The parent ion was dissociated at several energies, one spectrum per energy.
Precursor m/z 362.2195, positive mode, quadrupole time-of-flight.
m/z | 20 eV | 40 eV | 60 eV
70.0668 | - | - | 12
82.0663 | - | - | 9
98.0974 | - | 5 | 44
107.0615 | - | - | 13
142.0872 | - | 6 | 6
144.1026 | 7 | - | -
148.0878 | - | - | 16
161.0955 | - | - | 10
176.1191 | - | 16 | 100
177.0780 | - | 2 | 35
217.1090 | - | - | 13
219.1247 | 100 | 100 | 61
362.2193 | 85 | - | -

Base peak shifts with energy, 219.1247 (C11H15N4O+) first, then 176.1191 (C10H14N3+) at the top of the ramp.
{"adduct": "[M+H]+", "fragments": "219.1247 C11H15N4O+, 217.1090 C11H13N4O+, 177.0780 C8H9N4O+, 176.1191 C10H14N3+, 148.0878 C8H10N3+, 107.0615 C6H7N2+, 98.0974 C6H12N+, 70.0668 C4H8N+", "formula": "C18H27N5O3", "smiles": "C(=O)(O)C1(C)CCCN(C(=O)NCc2cc(C)nc(N3CCCC3)n2)C1"}
